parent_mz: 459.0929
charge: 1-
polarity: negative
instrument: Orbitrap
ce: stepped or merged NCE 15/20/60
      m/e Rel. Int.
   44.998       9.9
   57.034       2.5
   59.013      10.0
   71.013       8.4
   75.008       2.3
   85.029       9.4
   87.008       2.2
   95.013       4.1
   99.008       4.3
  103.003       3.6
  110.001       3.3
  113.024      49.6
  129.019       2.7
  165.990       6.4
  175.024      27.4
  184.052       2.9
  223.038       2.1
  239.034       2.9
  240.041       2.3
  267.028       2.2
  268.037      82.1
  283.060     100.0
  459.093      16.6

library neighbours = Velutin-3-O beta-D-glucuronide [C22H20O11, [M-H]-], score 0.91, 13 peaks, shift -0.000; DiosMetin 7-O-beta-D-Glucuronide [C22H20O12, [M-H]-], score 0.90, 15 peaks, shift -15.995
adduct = [M-H]-
candidate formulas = C22H20O11 (-0.8 ppm), C18H25ClN4O4S2 (-0.9 ppm), C19H20F3N2O6P (-2.0 ppm), C19H26ClF4O2PS (-3.0 ppm), C21H18F2N4O4S (-3.3 ppm); 197 CHNOPSFCl formulas within 5 ppm
formula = C22H20O11
fragments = 283.060 C16H11O5-; 268.037 C15H8O5-; 175.024 C6H7O6-; 113.024 C5H5O3-; 85.029 C4H5O2-; 71.013 C3H3O2-; 59.013 C2H3O2-; 44.998 CHO2-
neutral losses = C6H8O6 (an anhydro-hexuronic acid) to 283.060
smiles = COc1c(OC2OC(C(=O)O)C(O)C(O)C2O)cc2oc(-c3ccccc3)cc(=O)c2c1O
name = oroxylin A glucuronide
reported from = Scutellaria baicalensis, Scutellaria lateriflora, Scutellaria squarrosa and others
